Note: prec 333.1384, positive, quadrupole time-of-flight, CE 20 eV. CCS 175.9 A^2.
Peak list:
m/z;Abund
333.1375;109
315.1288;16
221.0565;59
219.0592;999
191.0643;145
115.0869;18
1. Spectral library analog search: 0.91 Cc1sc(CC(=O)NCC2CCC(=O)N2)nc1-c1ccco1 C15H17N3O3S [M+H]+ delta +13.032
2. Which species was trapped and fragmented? [M+H]+
3. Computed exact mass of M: 332.1307
4. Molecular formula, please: C16H20N4O2S
5. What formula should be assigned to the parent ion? C16H21N4O2S+
6. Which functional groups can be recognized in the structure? amide; lactam; nitrile; thioether; pyridine
7. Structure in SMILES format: Cc1nc(SCC(=O)NC2CCN(C)C2=O)c(C#N)c(C)c1C
